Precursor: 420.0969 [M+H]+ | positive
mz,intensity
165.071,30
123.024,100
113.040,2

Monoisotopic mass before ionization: 419.0896. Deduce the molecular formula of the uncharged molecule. C21H23BrFNO2. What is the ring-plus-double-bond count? 10. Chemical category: Organic oxygen compounds > Organooxygen compounds > Carbonyl compounds. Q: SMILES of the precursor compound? O=C(CCCN1CCC(O)(c2ccc(Br)cc2)CC1)c1ccc(F)cc1. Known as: bromperidol. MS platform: Orbitrap ID-X. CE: NCE 60.
